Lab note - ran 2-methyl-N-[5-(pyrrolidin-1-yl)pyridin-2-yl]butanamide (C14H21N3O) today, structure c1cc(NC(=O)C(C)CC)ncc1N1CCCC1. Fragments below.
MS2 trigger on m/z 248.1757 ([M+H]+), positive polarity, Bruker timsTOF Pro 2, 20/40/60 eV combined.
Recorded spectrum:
mass=78.034;height=0.06 = C5H4N+
mass=80.050;height=0.04 = C5H6N+
mass=95.061;height=0.12 = C5H7N2+
mass=96.069;height=0.09
mass=103.054;height=0.03
mass=105.045;height=0.06 = C6H5N2+
mass=118.066;height=0.03 = C8H8N+
mass=119.062;height=0.05 = C7H7N2+
mass=120.081;height=0.08
mass=121.077;height=0.04 = C7H9N2+
mass=130.065;height=0.06 = C9H8N+
mass=132.069;height=0.05 = C8H8N2+
mass=145.076;height=0.03 = C9H9N2+
mass=147.092;height=0.46 = C9H11N2+
mass=162.104;height=0.05 = C9H12N3+
mass=164.119;height=0.29 = C9H14N3+
mass=230.166;height=0.61 = C14H20N3+
mass=248.176;height=1.00 = C14H22N3O+
